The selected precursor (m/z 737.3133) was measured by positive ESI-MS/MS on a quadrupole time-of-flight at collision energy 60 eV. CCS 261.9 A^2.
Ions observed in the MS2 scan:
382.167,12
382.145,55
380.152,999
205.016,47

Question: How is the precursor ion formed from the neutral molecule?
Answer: [2M+Na]+
Question: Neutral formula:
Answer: C18H23N5OS
Question: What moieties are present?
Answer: amide, thioether, benzene ring, pyrimidine
Question: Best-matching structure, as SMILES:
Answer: CC(NC(=O)CSc1nc(N)cc(N)n1)c1ccc2c(c1)CCCC2
Question: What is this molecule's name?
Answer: 2-[(4,6-diaminopyrimidin-2-yl)sulfanyl]-N-[1-(5,6,7,8-tetrahydronaphthalen-2-yl)ethyl]acetamide
